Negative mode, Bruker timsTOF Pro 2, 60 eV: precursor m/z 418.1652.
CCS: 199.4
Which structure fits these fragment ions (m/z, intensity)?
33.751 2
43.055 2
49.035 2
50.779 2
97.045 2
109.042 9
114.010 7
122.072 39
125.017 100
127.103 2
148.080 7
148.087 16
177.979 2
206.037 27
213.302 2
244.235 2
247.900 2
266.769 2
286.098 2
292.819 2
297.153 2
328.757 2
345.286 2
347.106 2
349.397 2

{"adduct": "[M+HCOO]-", "formula": "C19H24ClN5O", "smiles": "CC(NC(=O)NC1CCCc2ccc(Cl)cc21)c1nnc2n1CCCC2"}
